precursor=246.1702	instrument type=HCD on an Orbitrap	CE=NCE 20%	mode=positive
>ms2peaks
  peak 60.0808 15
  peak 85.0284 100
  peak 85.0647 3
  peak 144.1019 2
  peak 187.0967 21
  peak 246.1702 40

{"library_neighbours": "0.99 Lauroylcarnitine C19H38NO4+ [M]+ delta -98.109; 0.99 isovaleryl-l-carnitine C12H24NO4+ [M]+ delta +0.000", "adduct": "[M]+", "formula": "C12H24NO4+", "fragments": "187.0967 C9H15O4+, 85.0647 C5H9O+, 85.0284 C4H5O2+, 60.0808 C3H10N+", "neutral_losses": "C3H9N (trimethylamine) to 187.0967", "smiles": "CCCCC(=O)OC(CC(=O)O)C[N+](C)(C)C", "name": "Valerylcarnitine"}
